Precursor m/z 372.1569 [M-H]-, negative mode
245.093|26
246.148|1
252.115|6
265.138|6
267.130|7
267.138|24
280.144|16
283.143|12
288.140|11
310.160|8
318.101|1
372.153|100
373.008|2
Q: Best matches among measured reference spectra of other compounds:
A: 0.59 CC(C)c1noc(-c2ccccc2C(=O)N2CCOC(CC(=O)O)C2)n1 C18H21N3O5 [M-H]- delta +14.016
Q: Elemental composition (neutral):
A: C19H23N3O5
Q: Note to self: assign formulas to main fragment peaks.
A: 310.160 C18H20N3O2-, 288.140 C15H18N3O3-, 252.115 C15H14N3O-
Q: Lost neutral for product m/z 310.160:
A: CH2O3
Q: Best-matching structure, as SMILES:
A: CC(C)(C)c1noc(-c2ccccc2C(=O)N2CCOC(CC(=O)O)C2)n1
Q: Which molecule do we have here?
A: 2-{4-[2-(3-tert-butyl-1,2,4-oxadiazol-5-yl)benzoyl]morpholin-2-yl}acetic acid
Q: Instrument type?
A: Bruker timsTOF Pro 2
Q: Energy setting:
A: 20 eV
Q: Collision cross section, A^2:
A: 201.3
